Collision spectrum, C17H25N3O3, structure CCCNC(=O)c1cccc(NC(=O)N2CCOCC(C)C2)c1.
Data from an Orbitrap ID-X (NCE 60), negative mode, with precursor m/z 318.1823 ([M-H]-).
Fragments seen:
MAJOR (above 30% of base peak) at m/z 41.998	92.050	208.087.
MODERATE (5-30%) at m/z 57.034.
